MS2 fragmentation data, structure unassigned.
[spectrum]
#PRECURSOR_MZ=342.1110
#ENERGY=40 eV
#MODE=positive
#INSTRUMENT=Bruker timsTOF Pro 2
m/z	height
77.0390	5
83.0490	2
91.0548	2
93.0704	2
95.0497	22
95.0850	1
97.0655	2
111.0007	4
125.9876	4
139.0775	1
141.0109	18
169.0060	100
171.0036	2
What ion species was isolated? [M+K]+. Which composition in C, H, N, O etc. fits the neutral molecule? C17H21NO4. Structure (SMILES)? CC1(C)CN(C(=O)CC2OC(=O)c3ccccc32)CCCO1.
